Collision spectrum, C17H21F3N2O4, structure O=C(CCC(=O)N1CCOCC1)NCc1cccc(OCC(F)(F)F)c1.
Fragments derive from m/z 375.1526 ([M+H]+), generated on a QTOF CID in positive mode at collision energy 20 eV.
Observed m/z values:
peakList <- data.frame(peak_mz = c(88.0761, 170.0820, 189.0531, 288.0848, 375.1534),
  i = c(6, 100, 8, 39, 8))
